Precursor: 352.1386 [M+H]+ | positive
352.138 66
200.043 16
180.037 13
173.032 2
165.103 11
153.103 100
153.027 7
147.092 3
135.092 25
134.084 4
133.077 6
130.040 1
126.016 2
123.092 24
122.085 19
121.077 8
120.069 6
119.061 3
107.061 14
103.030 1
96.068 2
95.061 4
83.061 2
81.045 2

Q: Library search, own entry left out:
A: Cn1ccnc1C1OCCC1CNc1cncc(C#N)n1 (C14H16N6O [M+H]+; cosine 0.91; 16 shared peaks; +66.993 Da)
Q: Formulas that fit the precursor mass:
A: C12H22ClN5O5 (+1.1 ppm), C16H16F3N5O (+1.8 ppm), C13H23ClFN5OS (+4.9 ppm), C10H19ClFN9O2 (-6.0 ppm), C15H24ClF2N3S (-9.8 ppm); 66 CHNOPSFCl formulas within 10 ppm
Q: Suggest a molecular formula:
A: C16H16F3N5O
Q: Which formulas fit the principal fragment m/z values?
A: 200.043 C8H5F3N3+; 165.103 C9H13N2O+; 153.103 C8H13N2O+; 95.061 C5H7N2+
Q: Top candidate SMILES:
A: c1(C2OCCC2CNc2nc(C(F)(F)F)ccc2C#N)nccn1C
Q: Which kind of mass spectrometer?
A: Bruker timsTOF Pro 2
Q: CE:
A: stepped 20/40/60 eV
Q: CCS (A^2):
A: 172.8
